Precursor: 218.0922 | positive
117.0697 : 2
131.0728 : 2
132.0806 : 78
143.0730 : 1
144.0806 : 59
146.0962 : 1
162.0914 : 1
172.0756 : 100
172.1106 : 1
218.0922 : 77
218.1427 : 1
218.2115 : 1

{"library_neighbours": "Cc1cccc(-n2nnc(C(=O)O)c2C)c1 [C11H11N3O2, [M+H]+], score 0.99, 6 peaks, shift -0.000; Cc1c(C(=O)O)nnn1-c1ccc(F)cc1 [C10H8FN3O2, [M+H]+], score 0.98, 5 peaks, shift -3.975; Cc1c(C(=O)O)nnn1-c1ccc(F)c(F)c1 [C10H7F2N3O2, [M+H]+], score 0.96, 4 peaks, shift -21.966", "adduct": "[M+H]+", "candidate_formulas": "C11H11N3O2 (-0.9 ppm), C8H15ClF3N (+1.9 ppm), C6H12ClN7 (+3.0 ppm)", "formula": "C11H11N3O2", "precursor_ion": "C11H12N3O2+", "smiles": "Cc1ccc(-n2nnc(C(=O)O)c2C)cc1", "instrument": "Orbitrap ID-X", "collision_energy": "NCE 20%"}
